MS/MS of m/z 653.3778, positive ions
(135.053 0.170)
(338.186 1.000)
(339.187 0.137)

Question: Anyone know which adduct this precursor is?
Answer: [2M+Na]+
Question: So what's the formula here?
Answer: C18H25N3O2
Question: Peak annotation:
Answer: 135.053 C5H8N2NaO+
Question: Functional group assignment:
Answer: urea, benzene ring
Question: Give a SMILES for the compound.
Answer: Cc1nc(NC(=O)NC(Cc2ccccc2)C(C)(C)C)oc1C
Question: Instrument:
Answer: Bruker timsTOF Pro 2
Question: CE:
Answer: stepped 20/40/60 eV
Question: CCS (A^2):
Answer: 260.7
